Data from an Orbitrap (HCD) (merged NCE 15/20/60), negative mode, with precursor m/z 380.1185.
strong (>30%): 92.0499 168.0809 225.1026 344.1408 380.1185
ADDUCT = [M+Cl]-
FORMULA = C21H19N3O2
NEUTRAL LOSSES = ClH (hydrogen chloride) to 344.1408
SMILES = CN(C(=O)c1cccc(NC(=O)Nc2ccccc2)c1)c1ccccc1
